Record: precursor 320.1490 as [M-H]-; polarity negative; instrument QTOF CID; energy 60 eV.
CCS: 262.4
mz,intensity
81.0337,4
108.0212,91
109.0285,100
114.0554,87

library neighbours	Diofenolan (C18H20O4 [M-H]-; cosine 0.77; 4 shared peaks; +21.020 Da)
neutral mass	321.1576
candidate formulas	C12H24ClN5O3 (-1.5 ppm), C17H23NO5 (-4.2 ppm), C13H27N3O2S2 (+5.6 ppm), C18H21F2NO2 (+7.0 ppm), C18H19N5O (-8.4 ppm); 27 CHNOPSFCl formulas within 10 ppm
formula	C17H23NO5
smiles	CCOc1ccccc1OCCCC(=O)N1CCCC1C(=O)O
